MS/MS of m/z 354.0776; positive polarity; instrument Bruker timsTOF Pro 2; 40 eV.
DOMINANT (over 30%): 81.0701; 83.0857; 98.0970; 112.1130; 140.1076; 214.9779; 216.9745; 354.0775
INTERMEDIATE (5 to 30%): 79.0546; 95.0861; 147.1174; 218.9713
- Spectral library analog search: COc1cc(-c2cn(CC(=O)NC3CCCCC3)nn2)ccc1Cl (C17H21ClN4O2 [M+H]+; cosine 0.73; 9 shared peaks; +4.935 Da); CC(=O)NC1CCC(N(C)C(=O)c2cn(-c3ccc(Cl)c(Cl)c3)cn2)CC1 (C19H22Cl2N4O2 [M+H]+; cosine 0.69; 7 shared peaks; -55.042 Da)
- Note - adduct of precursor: [M+H]+
- So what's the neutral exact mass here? 353.0698
- Formulas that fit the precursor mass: C16H17Cl2N3O2 (+1.5 ppm), C10H19Cl2F2N3O4 (-4.9 ppm), C9H22Cl2FN5S2 (+7.2 ppm); 121 CHNOPSFCl formulas within 10 ppm
- Give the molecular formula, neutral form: C16H17Cl2N3O2
- Functional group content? amide, benzene ring, pyrimidine, aryl chloride
- Best-matching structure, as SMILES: O=C(Cn1cnc2c(Cl)cc(Cl)cc2c1=O)NC1CCCCC1
